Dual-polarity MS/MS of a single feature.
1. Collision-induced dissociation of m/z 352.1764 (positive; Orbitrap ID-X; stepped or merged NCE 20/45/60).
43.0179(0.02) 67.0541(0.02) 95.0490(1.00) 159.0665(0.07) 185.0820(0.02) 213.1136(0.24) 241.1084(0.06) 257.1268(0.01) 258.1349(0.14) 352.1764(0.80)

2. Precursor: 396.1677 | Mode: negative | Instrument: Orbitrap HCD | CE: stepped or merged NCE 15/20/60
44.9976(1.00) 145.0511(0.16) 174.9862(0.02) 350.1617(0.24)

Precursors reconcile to 351.1691 from 352.1764 as [M+H]+; 351.1695 from 396.1677 as [M+HCOO]-.
Suggest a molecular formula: C19H21N5O2. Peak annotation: from the [M+H]+ precursor, 258.1349 C13H16N5O+; 241.1084 C13H13N4O+; 213.1136 C12H13N4+; 159.0665 C8H7N4+; 95.0490 C6H7O+. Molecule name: N-[(5-METHYLFURAN-2-YL)METHYL]-1-{PYRIDO[2,3-B]PYRAZIN-7-YL}PIPERIDINE-4-CARBOXAMIDE. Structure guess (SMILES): Cc1ccc(CNC(=O)C2CCN(c3cnc4nccnc4c3)CC2)o1.
